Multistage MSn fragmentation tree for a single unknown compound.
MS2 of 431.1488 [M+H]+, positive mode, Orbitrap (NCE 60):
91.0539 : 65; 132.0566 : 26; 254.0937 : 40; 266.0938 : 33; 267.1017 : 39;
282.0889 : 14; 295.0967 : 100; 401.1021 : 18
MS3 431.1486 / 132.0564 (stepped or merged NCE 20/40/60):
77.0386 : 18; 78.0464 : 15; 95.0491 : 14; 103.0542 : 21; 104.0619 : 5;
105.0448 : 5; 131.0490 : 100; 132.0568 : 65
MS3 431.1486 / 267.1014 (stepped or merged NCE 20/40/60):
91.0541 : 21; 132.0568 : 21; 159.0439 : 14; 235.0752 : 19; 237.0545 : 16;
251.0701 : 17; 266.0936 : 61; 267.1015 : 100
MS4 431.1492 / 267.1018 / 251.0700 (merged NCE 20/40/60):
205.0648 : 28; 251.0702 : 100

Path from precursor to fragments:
C26H23O6+, minus C17H15O5 gives C9H8O+
C26H23O6+, minus C9H8O3 gives C17H15O3+, minus CH4 gives C16H11O3+
{"formula": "C26H22O6", "class": "Isoflavonoids", "smiles": "COc1ccccc1-c1c(C)oc2cc(OCC(=O)OCc3ccccc3)ccc2c1=O"}
